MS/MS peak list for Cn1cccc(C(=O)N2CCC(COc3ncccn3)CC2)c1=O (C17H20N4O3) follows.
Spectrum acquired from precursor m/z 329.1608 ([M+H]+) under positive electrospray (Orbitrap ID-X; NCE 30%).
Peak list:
m/z  Relative %
136.0394  66
153.0659  5
154.0499  100
165.0660  15
233.1287  30
